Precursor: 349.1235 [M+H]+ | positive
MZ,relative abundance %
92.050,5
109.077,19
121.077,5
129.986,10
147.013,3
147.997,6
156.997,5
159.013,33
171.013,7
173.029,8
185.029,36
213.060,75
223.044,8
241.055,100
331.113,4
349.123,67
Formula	C17H18ClFN4O
Fragments	241.055 C11H11ClFN2O+, 213.060 C10H11ClFN2+, 185.029 C8H7ClFN2+, 159.013 C6H5ClFN2+, 129.986 C5H2ClFN+
Smiles	Cc1ccc(NC(=O)C2CCCN(c3ncc(Cl)cc3F)C2)nc1
Instrument	Bruker timsTOF Pro 2
Collision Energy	stepped 20/40/60 eV
Ccs	179.1
